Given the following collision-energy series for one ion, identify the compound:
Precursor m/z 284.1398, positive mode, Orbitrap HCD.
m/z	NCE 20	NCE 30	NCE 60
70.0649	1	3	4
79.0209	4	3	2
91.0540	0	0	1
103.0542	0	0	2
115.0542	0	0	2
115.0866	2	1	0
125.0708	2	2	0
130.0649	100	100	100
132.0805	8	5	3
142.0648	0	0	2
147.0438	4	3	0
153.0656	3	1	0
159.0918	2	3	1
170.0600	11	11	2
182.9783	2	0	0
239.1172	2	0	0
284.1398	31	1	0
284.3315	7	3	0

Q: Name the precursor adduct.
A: [M+H]+
Q: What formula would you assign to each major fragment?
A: 170.0600 C11H8NO+, 130.0649 C9H8N+
Q: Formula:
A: C16H17N3O2
Q: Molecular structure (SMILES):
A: O=C1NC(Cc2c[nH]c3ccccc23)C(=O)N2CCCC12
